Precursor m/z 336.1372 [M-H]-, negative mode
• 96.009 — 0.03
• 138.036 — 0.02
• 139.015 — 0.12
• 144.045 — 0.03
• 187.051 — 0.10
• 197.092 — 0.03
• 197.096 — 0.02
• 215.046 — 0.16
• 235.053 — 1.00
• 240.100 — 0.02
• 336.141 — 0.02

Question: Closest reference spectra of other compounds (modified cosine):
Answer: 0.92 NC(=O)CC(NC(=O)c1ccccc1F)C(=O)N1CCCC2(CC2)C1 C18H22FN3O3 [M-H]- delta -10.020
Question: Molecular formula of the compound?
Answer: C16H20FN3O4
Question: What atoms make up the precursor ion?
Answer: C16H19FN3O4-
Question: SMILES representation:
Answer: CCOC1CN(C(=O)C(CC(N)=O)NC(=O)c2ccccc2F)C1
Question: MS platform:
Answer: Bruker timsTOF Pro 2
Question: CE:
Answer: 20 eV
Question: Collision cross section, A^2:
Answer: 181.4
